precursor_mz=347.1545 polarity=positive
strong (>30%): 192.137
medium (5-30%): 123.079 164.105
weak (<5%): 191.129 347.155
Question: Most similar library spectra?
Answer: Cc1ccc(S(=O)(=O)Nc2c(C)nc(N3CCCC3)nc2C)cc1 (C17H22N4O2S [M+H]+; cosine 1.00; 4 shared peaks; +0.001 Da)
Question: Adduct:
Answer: [M+H]+
Question: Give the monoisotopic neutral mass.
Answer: 346.1463
Question: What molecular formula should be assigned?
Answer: C17H22N4O2S
Question: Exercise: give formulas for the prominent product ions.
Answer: 192.137 C10H16N4+, 164.105 C8H12N4+, 123.079 C6H9N3+
Question: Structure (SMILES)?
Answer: CCOc1nccnc1NC1CCN(C(=O)Cc2cccs2)CC1
Question: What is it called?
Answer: 1-{4-[(3-ETHOXYPYRAZIN-2-YL)AMINO]PIPERIDIN-1-YL}-2-(THIOPHEN-2-YL)ETHAN-1-ONE
Question: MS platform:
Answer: Orbitrap ID-X
Question: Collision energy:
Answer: NCE 45
